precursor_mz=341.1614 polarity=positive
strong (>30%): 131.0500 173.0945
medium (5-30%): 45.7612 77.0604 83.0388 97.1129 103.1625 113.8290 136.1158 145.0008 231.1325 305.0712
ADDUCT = [M+H]+
NEUTRAL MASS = 340.1535
FORMULA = C18H20N4O3
PRECURSOR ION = C18H21N4O3+
SMILES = Cc1noc(C2CN(C(=O)c3oc4ccccc4c3C)CCN2C)n1
NAME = 1-methyl-2-(3-methyl-1,2,4-oxadiazol-5-yl)-4-(3-methyl-1-benzofuran-2-carbonyl)piperazine
INSTRUMENT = Bruker timsTOF Pro 2
COLLISION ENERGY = 20 eV
CCS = 262.2
